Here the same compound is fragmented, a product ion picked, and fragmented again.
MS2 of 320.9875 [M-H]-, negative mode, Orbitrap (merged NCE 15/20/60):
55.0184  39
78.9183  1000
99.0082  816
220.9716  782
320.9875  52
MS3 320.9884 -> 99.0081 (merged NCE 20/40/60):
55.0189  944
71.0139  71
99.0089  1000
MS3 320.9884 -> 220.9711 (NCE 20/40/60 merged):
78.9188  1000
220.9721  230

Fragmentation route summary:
C13H10BrN2O3- -(C9H7BrN2)-> C4H3O3-
C13H10BrN2O3- -(C4H4O3)-> C9H6BrN2-
{"formula": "C13H11BrN2O3", "name": "4-[(5-bromo-8-quinolinyl)amino]-4-oxobutanoic acid", "smiles": "O=C(O)CCC(=O)Nc1ccc(Br)c2cccnc12"}
